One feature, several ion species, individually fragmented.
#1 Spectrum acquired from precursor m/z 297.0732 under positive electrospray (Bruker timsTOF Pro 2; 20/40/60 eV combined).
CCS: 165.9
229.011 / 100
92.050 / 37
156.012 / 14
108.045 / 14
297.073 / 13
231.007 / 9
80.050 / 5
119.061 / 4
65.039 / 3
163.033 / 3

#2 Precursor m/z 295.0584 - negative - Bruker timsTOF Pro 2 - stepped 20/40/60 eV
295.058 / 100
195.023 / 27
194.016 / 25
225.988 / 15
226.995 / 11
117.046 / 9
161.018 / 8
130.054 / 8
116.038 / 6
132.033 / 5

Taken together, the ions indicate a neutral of 296.0659 from 297.0732 as [M+H]+, 296.0657 from 295.0584 as [M-H]-.
Formula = C13H16N2O2S2
Fragments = from the [M+H]+ precursor, 229.011 C8H9N2O2S2+, 156.012 C6H6NO2S+, 119.061 C7H7N2+
Smiles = O=S1(=O)NC(CSC2CCCC2)=Nc2ccccc21
